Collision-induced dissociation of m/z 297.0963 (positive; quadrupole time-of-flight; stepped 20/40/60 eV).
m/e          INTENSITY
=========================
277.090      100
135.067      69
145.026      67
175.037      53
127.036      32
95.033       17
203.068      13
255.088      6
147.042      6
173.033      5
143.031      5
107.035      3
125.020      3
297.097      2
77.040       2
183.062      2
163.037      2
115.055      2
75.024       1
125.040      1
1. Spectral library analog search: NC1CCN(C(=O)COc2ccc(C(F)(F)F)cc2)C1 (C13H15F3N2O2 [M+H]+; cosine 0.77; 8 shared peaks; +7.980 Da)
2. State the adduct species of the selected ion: [M+H]+
3. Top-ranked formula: C13H11F3N4O
4. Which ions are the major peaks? 277.090 C13H11F2N4O+, 203.068 C10H10F3O+, 175.037 C8H6F3O+, 147.042 C7H6F3+, 145.026 C7H4F3+, 143.031 C7H5F2O+, 135.067 C6H7N4+, 107.035 C4H3N4+
5. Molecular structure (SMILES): N#Cc1ncn(CCCOc2cccc(C(F)(F)F)c2)n1
6. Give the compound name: 1-{3-[3-(trifluoromethyl)phenoxy]propyl}-1H-1,2,4-triazole-3-carbonitrile
